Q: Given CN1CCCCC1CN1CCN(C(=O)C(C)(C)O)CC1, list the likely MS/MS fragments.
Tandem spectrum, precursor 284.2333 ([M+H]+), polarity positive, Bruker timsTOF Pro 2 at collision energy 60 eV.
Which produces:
mass | I(rel) [%] | annotation
70.066 | 23 | C4H8N+
79.055 | 5 | C6H7+
81.070 | 6 | C6H9+
82.065 | 5 | C5H8N+
84.081 | 19 | C5H10N+
98.098 | 5 | C6H12N+
110.098 | 4 | C7H12N+
112.113 | 100 | C7H14N+
CCS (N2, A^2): 163.6
